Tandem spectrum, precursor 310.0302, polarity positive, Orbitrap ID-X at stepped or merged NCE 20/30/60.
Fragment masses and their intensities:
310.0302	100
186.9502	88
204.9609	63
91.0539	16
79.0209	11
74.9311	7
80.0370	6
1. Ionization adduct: [M+H]+
2. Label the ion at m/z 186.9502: C5H4BrN2O+
3. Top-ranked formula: C11H12BrN5O
4. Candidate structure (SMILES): Cc1cc(C)nc(NC(=O)c2nn(C)cc2Br)n1
5. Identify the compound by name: 4-bromo-N-(4,6-dimethylpyrimidin-2-yl)-1-methyl-1H-pyrazole-3-carboxamide
